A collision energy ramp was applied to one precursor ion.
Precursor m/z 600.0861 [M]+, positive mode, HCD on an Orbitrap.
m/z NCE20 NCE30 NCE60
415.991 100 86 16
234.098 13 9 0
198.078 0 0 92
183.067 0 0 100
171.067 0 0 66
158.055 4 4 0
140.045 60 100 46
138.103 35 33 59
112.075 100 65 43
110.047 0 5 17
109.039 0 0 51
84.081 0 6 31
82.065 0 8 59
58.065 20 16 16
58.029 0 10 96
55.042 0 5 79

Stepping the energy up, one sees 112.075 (C6H10NO+) lose its lead to 183.067 (C10H7N4+).
1. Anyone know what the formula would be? C24H24BrClN9O3+
2. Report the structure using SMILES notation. c1nc(Nc2ccc(Cl)c(Br)c2)c2cc(NC(=O)C=CC[N+](C)(C)Cc3c([N+](=O)[O-])ncn3C)ncc2n1
3. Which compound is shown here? Tarloxotinib
